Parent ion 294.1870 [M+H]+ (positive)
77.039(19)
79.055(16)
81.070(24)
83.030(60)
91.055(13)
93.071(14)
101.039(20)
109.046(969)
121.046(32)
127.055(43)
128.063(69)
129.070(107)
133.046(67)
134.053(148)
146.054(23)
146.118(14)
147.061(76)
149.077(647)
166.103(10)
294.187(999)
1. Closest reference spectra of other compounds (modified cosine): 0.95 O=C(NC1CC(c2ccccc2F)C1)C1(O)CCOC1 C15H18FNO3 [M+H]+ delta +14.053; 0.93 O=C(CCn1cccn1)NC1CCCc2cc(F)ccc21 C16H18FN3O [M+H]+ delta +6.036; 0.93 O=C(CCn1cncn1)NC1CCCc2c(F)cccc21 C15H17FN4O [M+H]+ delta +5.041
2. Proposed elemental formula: C17H24FNO2
3. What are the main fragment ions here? 149.077 C10H10F+, 147.061 C10H8F+, 134.053 C9H7F+, 133.046 C9H6F+, 109.046 C7H6F+
4. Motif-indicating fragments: 109.046 = fluorobenzyl
5. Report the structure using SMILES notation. OCCC1(CNC2CC(c3ccc(F)cc3)C2)CCOC1
6. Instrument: Bruker timsTOF Pro 2
7. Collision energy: 20/40/60 eV combined
8. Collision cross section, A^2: 170.1
